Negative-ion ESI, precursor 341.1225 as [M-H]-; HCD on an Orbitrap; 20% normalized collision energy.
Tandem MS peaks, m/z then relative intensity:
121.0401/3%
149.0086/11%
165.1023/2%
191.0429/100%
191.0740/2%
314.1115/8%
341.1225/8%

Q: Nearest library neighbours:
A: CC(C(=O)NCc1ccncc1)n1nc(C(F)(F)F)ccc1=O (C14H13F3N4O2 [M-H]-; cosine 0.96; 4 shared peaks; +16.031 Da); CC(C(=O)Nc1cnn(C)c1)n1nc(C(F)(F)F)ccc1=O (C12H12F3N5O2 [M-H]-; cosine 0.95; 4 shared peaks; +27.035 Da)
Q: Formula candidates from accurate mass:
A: C13H14N10O2 (-1.0 ppm), C15H17F3N4O2 (-1.7 ppm), C17H21ClF2N2O (-3.7 ppm); 37 CHNOPSFCl formulas within 5 ppm
Q: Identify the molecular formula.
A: C15H17F3N4O2
Q: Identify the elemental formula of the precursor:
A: C15H16F3N4O2-
Q: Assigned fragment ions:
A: 314.1115 C14H15F3N3O2-
Q: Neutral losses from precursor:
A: CHN (hydrogen cyanide) to 314.1115
Q: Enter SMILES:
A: CC(C(=O)NC1(C#N)CCCCC1)n1nc(C(F)(F)F)ccc1=O
Q: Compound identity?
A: N-(1-cyanocyclohexyl)-2-[6-oxo-3-(trifluoromethyl)-1,6-dihydropyridazin-1-yl]propanamide
